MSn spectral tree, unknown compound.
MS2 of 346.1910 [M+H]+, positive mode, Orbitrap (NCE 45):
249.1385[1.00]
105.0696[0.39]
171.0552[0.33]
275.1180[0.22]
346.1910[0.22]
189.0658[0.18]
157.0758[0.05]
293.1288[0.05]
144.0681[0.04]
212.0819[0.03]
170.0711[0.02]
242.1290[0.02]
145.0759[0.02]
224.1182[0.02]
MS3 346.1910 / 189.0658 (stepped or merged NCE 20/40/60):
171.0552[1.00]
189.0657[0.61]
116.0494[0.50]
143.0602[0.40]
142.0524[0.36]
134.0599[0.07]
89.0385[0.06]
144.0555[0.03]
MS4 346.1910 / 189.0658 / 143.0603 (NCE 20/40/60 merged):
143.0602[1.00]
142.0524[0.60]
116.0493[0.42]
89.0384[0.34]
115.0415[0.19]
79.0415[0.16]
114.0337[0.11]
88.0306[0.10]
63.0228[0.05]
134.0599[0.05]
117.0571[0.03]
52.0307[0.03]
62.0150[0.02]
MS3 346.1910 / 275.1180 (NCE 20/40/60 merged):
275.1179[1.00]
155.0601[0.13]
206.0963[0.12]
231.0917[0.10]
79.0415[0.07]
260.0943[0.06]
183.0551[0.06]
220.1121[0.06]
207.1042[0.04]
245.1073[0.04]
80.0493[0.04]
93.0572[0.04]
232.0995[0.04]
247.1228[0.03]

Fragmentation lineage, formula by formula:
C22H24N3O+, minus C4H9N gives C18H15N2O+
Which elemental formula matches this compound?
C22H23N3O
Suggested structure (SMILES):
Cc1ccccc1Cn1cc(-c2ccncc2)cc1C(=O)NCC1CC1
So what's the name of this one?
N-(CYCLOPROPYLMETHYL)-1-[(2-METHYLPHENYL)METHYL]-4-(PYRIDIN-4-YL)-1H-PYRROLE-2-CARBOXAMIDE
